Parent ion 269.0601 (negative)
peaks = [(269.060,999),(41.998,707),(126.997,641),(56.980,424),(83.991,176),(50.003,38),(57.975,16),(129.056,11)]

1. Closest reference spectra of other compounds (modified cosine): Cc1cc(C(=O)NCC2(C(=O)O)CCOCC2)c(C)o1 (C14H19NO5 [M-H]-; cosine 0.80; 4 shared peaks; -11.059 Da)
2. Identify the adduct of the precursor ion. [M-H]-
3. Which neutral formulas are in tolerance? C11H14N2O4S (-0.2 ppm), C9H16FO6P (+1.9 ppm), C14H10F4O (+2.2 ppm), C12H7FN6O (+3.1 ppm), C8H12F2N2O6 (+3.8 ppm); 17 CHNOPSFCl formulas within 5 ppm
4. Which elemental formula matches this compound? C11H14N2O4S
5. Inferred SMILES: O=C(O)C1(CNC(=O)c2cscn2)CCOCC1
6. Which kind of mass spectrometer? Orbitrap ID-X, MSn scans merged into one pseudo-MS2
7. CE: merged NCE 20/30/40/60
